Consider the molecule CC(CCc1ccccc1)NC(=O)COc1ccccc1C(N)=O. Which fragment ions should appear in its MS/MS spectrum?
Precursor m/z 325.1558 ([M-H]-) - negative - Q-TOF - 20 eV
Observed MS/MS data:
325.1562; I=52 (C19H21N2O3-) / 307.1440; I=4 (C19H19N2O2-) / 282.1498; I=7 (C18H20NO2-) / 268.1348; I=100 (C17H18NO2-) / 267.1503; I=9 (C17H19N2O-) / 249.1403; I=2 / 224.1441; I=5 (C16H18N-) / 136.0404; I=16 (C7H6NO2-)
CCS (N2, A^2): 180.8
